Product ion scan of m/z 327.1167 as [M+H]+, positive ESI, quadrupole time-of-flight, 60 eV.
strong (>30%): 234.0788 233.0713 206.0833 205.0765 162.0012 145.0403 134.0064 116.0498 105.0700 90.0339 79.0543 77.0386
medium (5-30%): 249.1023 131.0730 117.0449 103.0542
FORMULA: C18H18N2O2S
GROUPS: alcohol, thioether, benzene ring, pyrimidine
SMILES: Cc1cc(C)cc(-n2c(SCCO)nc3ccccc3c2=O)c1
NAME: 3-(3,5-dimethylphenyl)-2-[(2-hydroxyethyl)sulfanyl]-3,4-dihydroquinazolin-4-one
